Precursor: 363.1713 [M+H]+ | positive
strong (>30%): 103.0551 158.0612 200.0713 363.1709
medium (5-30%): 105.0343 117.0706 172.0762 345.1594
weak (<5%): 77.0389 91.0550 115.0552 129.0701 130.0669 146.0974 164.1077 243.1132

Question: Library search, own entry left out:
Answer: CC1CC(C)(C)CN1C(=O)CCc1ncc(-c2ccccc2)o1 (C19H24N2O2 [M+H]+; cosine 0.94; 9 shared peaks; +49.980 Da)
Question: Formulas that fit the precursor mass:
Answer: C12H29ClFN4O3P (-2.7 ppm), C22H22N2O3 (+2.7 ppm), C12H20F6N6 (-3.7 ppm); 75 CHNOPSFCl formulas within 10 ppm
Question: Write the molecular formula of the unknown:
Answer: C22H22N2O3
Question: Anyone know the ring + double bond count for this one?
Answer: 13
Question: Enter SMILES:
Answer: c1ccccc1C1CN(C(=O)CCc2ncc(-c3ccccc3)o2)CCO1
Question: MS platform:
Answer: Bruker timsTOF Pro 2
Question: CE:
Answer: 20/40/60 eV combined
Question: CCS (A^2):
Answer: 196.1
